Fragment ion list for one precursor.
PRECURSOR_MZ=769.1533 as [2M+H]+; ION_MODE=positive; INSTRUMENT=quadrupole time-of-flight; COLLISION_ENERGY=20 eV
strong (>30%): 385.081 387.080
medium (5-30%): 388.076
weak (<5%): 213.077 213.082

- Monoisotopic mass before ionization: 384.0738
- Which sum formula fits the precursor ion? C34H27Cl2N12O6+
- Which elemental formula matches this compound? C17H13ClN6O3
- Structure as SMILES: O=[N+]([O-])c1cc(NCc2nnc3n(C)c(=O)c4ccccc4n23)ccc1Cl
